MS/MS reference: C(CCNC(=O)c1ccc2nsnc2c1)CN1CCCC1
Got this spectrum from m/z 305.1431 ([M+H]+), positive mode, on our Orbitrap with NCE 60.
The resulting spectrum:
162.996  100 C7H3N2OS+
126.127  18 C8H16N+
84.080  8 C5H10N+
55.054  4 C4H7+
135.001  3 C6H3N2S+
72.080  3 C4H10N+
137.016  3 C6H5N2S+
153.011  2
